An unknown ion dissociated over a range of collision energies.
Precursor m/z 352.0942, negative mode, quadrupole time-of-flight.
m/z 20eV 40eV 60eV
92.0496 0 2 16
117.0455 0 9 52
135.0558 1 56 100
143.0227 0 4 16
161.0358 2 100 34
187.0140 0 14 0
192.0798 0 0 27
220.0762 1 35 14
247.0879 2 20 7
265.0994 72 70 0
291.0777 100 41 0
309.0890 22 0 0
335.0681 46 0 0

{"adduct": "[M-H]-", "fragments": "335.0681 C18H11N2O5-; 309.0890 C17H13N2O4-; 291.0777 C17H11N2O3-; 265.0994 C16H13N2O2-; 247.0879 C16H11N2O-; 220.0762 C15H10NO-; 192.0798 C9H10N3O2-; 187.0140 C9H3N2O3-", "formula": "C18H15N3O5", "smiles": "NC(=O)NC(=O)c1cccc(NC(=O)C2Cc3ccccc3C(=O)O2)c1"}
